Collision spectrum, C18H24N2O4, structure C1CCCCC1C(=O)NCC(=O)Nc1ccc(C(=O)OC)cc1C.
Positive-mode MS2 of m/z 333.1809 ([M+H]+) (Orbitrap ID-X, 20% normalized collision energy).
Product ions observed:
>30%: 168.102 [C9H14NO2+] | 5-30%: 83.085 [C6H11+] 111.080 [C7H11O+] 112.112 [C7H14N+] 140.107 [C8H14NO+]
